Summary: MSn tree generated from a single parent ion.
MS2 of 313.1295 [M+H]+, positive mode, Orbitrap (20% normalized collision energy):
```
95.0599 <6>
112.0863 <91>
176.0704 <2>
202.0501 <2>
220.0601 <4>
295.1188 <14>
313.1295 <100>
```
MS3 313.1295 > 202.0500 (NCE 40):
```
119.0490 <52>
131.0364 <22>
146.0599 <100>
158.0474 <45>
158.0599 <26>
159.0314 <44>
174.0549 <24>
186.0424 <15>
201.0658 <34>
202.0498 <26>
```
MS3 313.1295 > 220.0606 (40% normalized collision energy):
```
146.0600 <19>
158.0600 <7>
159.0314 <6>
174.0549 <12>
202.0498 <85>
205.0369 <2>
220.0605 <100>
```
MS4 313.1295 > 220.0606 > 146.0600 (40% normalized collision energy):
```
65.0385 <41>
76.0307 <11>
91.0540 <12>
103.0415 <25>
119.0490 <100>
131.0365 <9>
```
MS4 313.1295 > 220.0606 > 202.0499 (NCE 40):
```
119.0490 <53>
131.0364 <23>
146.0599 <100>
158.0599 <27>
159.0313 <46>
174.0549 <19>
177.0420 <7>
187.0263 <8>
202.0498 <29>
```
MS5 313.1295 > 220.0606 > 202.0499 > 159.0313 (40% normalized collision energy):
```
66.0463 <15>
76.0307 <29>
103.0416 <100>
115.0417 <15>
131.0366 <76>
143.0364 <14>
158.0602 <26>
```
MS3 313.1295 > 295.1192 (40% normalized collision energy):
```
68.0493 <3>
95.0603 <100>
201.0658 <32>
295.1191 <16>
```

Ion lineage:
C16H17N4O3+ -(C5H9N3)-> C11H8NO3+
C16H17N4O3+ -(H2O)-> C16H15N4O2+
Proposed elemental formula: C16H16N4O3. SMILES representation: O(C)c1ccc2c(=O)c(C(=O)NCCc3cnc[nH]3)c[nH]c2c1.
